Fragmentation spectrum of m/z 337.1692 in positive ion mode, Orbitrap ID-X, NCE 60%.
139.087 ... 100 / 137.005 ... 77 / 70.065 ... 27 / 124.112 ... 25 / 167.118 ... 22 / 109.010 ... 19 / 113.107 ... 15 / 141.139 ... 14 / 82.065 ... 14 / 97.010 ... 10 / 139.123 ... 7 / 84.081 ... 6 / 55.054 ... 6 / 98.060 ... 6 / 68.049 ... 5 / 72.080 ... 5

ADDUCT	[M+H]+
NEUTRAL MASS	336.1620
CANDIDATE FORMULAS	C16H24N4O2S (-0.2 ppm), C15H28O6S (+3.8 ppm), C11H19F3N8O (-4.4 ppm), C9H21FN10OS (+4.4 ppm); 19 CHNOPSFCl formulas within 5 ppm
FORMULA	C16H24N4O2S
PRECURSOR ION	C16H25N4O2S+
FRAGMENTS	167.118 C9H15N2O+, 141.139 C8H17N2+, 139.087 C7H11N2O+, 137.005 C7H5OS+, 124.112 C8H14N+, 113.107 C6H13N2+, 109.010 C6H5S+, 70.065 C4H8N+
DIAGNOSTIC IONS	70.065 = pyrrolinium (proline/pyrrolidine immonium)
SMILES	c1csc(C(CC(=O)N2CCC(N3CCCC3)C2)NC(N)=O)c1
NAME	(3-{[1,3'-bipyrrolidin]-1'-yl}-3-oxo-1-(thiophen-2-yl)propyl)urea
